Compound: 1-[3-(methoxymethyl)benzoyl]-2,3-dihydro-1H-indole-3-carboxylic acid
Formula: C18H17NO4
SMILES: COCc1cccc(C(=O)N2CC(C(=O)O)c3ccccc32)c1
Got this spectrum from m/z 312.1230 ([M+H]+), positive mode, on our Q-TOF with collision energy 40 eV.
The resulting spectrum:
Mz 149.0606 Int 100 = C9H9O2+
Mz 89.0390 Int 53 = C7H5+
Mz 121.0657 Int 42 = C8H9O+
Mz 119.0495 Int 17 = C8H7O+
Mz 91.0545 Int 14 = C7H7+
Mz 77.0388 Int 6 = C6H5+
Mz 234.0902 Int 3
CCS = 172.8
